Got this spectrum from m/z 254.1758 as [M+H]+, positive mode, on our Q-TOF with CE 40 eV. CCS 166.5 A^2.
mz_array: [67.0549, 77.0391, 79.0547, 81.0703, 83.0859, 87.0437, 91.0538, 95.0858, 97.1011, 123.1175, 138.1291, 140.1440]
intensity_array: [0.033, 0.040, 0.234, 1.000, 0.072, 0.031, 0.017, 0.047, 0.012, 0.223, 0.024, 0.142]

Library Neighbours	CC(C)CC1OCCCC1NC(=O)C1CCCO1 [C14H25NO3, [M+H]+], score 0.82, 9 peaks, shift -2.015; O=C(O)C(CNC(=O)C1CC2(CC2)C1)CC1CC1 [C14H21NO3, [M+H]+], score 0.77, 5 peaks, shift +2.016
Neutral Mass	253.1678
Formula	C14H23NO3
Fragments	140.1440 C9H18N+, 123.1175 C9H15+, 95.0858 C7H11+, 83.0859 C6H11+, 81.0703 C6H9+, 79.0547 C6H7+, 77.0391 C6H5+, 67.0549 C5H7+
Smiles	C1CCCCC1C1CC1NC(=O)C1(O)CCOC1
